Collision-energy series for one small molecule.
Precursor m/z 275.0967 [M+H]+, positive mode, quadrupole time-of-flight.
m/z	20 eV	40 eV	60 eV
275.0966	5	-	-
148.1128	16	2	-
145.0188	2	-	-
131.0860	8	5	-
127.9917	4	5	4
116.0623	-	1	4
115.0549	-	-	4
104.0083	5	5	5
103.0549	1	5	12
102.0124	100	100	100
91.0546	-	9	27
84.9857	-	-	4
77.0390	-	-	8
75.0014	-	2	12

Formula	C13H14N4OS
Smiles	O=C(NCC1(c2ccccc2)CC1)Nc1nncs1
